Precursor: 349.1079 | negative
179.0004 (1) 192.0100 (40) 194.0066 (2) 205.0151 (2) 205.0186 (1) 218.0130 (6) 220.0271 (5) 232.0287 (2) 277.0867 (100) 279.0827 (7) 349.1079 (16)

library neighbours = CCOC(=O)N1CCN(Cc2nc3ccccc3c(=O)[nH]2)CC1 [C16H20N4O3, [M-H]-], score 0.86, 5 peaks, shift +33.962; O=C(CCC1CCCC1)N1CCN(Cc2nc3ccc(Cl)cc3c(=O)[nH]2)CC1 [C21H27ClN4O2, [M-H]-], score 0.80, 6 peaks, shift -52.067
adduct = [M-H]-
neutral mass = 350.1146
candidate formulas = C16H19ClN4O3 (+1.7 ppm), C15H24Cl2N2O3 (-3.5 ppm), C13H19FN2O8 (+7.5 ppm); 102 CHNOPSFCl formulas within 10 ppm
formula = C16H19ClN4O3
precursor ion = C16H18ClN4O3-
groups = tertiary amine; carbamate; benzene ring; piperazine; pyrimidine; aryl chloride
smiles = CCOC(=O)N1CCN(Cc2nc3ccc(Cl)cc3c(=O)[nH]2)CC1
name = ethyl 4-[(6-chloro-4-oxo-3,4-dihydroquinazolin-2-yl)methyl]piperazine-1-carboxylate
instrument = Bruker timsTOF Pro 2
collision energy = 40 eV
ccs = 188.7
